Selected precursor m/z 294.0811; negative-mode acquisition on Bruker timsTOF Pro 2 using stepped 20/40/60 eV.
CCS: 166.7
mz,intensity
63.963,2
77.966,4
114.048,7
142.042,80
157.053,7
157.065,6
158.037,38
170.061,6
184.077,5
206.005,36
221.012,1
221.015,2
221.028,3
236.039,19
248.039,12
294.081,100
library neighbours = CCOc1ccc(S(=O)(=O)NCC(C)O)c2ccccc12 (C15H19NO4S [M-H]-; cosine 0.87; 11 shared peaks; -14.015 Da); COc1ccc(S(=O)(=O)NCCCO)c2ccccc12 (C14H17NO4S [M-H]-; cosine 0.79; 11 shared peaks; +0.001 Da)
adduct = [M-H]-
formula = C14H17NO4S
fragments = 248.039 C12H10NO3S-; 236.039 C11H10NO3S-; 142.042 C10H6O-
groups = alcohol, methoxy, sulfonamide, benzene ring
smiles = COc1ccc(S(=O)(=O)NC(C)CO)c2ccccc12
name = N-[(2S)-1-hydroxypropan-2-yl]-4-methoxynaphthalene-1-sulfonamide
